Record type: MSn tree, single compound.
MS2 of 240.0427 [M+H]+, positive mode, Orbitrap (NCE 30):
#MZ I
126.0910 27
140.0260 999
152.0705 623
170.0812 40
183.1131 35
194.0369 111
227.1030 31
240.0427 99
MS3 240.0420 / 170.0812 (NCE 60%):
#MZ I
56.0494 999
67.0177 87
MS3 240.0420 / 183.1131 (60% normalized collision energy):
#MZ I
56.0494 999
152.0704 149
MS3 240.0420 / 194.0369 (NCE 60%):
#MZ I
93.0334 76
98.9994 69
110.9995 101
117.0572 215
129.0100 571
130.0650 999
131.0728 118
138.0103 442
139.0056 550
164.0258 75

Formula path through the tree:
C11H11ClNO3+, minus CH2O2 gives C10H9ClNO+
1. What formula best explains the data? C11H10ClNO3
2. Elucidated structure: O=C(O)C1CC(=O)N(c2ccc(Cl)cc2)C1
